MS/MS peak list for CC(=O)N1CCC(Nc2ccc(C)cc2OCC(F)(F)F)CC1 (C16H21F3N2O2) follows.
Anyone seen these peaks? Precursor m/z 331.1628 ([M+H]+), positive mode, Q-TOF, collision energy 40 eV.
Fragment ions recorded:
Abundant (above 30% of base peak): 84.0809 [C5H10N+]
Less abundant (5-30%): 72.0444 [C3H6NO+], 126.0918 [C7H12NO+], 218.0797 [C10H11F3NO+]
Low abundance (below 5%): 123.0681 [C7H9NO+], 134.0599 [C8H8NO+], 206.0790 [C9H11F3NO+]
Ion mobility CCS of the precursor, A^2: 170.4
